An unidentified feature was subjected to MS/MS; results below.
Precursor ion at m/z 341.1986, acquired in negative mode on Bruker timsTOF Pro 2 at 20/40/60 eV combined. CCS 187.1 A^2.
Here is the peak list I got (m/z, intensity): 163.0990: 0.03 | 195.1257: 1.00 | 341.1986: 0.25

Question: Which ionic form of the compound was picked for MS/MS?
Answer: [M-H]-
Question: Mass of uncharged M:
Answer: 342.2056
Question: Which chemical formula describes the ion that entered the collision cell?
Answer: C19H25N4O2-
Question: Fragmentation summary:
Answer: 195.1257 C9H15N4O-
Question: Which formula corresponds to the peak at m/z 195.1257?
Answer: C9H15N4O-
Question: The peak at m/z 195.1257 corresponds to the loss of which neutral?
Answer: C10H10O
Question: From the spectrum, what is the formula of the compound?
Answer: C19H26N4O2
Question: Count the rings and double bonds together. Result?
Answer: 9
Question: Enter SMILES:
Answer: COCc1n[nH]c(C2CCCCN2C(=O)Cc2c(C)cccc2C)n1
